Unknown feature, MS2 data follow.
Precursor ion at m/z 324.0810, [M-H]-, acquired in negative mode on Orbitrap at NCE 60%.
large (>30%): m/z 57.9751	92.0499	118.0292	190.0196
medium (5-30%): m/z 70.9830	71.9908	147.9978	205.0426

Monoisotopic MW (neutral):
325.0885
Formula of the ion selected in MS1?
C17H14N3O2S-
Which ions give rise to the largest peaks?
118.0292 C7H4NO-; 92.0499 C6H6N-
Formula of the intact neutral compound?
C17H15N3O2S
Unsaturation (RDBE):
12
Groups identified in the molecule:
methoxy, urea, benzene ring, thiazole
Compound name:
1-(4-(4-methoxyphenyl)thiazol-2-yl)-3-phenylurea
Identify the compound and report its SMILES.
COc1ccc(-c2csc(NC(=O)Nc3ccccc3)n2)cc1
